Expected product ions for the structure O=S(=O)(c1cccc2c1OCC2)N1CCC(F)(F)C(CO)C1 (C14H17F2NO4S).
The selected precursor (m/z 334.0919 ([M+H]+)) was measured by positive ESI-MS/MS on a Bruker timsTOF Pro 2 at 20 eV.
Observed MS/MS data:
114.072;9 119.050;7 134.078;20 135.045;3 183.011;88 212.038;55 284.076;33 294.080;3 296.076;10 314.086;4 316.082;27 334.093;100
CCS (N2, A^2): 165.4
